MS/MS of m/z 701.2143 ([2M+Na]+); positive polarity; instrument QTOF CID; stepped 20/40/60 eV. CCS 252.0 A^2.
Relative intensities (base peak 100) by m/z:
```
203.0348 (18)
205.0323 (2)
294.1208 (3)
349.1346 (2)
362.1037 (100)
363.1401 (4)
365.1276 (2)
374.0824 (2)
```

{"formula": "C16H21NO5S", "fragments": "362.1037 C16H21NNaO5S+", "smiles": "CC(C)CS(=O)(=O)CC(=O)N1CCc2ccccc2C1C(=O)O"}
